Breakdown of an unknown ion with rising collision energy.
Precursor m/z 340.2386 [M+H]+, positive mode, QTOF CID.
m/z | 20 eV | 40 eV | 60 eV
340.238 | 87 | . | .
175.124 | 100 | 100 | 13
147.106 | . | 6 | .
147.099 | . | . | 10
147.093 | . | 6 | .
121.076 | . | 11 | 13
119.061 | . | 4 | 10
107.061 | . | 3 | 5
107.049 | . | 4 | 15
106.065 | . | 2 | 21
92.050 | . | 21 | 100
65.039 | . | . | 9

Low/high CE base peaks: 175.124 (C11H15N2+) / 92.050 (C6H6N+).
1. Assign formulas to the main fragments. 175.124 C11H15N2+; 121.076 C7H9N2+; 107.049 C7H7O+; 106.065 C7H8N+; 92.050 C6H6N+
2. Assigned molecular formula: C21H29N3O
3. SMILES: CC(CCc1ccc(O)cc1)NC1CCN(Cc2ccncc2)CC1
4. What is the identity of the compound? 4-[3-({1-[(pyridin-4-yl)methyl]piperidin-4-yl}amino)butyl]phenol
